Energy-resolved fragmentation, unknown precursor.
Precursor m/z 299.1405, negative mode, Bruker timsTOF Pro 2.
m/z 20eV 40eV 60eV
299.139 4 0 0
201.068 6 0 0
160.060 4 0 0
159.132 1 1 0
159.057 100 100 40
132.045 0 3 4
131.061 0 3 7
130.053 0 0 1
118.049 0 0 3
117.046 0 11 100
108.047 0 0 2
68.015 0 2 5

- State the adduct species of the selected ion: [M-H]-
- MS2 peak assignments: 159.057 C9H7N2O-
- Composition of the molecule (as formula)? C17H20N2O3
- Top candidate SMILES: O=C(CC1(O)CCCCC1)Nc1cccc(-c2ncco2)c1
